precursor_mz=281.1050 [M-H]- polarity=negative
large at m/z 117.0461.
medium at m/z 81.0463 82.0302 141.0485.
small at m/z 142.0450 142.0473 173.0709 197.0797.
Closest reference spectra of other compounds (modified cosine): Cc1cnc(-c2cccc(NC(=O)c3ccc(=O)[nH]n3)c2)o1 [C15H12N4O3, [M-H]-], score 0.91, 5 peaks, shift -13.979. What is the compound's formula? C15H14N4O2. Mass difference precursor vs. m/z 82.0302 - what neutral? C11H9N3O. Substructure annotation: amide, benzene ring, pyrazole. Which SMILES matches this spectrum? Cc1cc(C(=O)Nc2cccc(-c3ncc(C)o3)c2)[nH]n1. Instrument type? Bruker timsTOF Pro 2. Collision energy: 60 eV. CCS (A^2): 173.6.
